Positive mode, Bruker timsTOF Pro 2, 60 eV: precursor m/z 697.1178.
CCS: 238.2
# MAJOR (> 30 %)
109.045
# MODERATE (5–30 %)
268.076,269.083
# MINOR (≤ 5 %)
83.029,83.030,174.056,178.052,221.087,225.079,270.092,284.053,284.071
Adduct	[2M+H]+
Formula	C14H12F4N2O2S
Fragments	109.045 C7H6F+
Groups	aniline nitrogen, sulfonamide, benzene ring, trifluoromethyl, aryl fluoride
Smiles	NS(=O)(=O)c1ccc(NCc2ccccc2F)cc1C(F)(F)F
Name	4-{[(2-fluorophenyl)methyl]amino}-2-(trifluoromethyl)benzene-1-sulfonamide
